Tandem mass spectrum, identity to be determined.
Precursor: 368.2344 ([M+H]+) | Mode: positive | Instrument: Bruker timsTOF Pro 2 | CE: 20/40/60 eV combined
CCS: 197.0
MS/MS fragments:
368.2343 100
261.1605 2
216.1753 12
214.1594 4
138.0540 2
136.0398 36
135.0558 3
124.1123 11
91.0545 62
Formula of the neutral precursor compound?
C22H29N3O2
Best-matching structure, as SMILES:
CCC1(CNC(=O)c2cccn(C)c2=O)CCN(Cc2ccccc2)CC1
Compound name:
N-[(1-benzyl-4-ethylpiperidin-4-yl)methyl]-1-methyl-2-oxo-1,2-dihydropyridine-3-carboxamide
